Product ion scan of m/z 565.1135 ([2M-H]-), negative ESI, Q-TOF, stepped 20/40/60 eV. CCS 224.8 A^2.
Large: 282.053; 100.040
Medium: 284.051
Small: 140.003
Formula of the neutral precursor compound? C13H14ClNO4. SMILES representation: COc1ccc(Cl)cc1CC(=O)NC1(C(=O)O)CC1. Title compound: 1-[2-(5-chloro-2-methoxyphenyl)acetamido]cyclopropane-1-carboxylic acid.
